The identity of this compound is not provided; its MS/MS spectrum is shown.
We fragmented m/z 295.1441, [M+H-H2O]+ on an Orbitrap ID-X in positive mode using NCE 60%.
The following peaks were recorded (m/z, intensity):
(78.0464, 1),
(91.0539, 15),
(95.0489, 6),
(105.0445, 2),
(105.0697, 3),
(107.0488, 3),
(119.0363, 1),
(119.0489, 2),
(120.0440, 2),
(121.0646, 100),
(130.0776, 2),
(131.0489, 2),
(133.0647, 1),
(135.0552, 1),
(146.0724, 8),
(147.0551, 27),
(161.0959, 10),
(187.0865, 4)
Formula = C18H20N2O3
Smiles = CC(O)(CNc1nc2ccccc2o1)Cc1ccc(OC)cc1
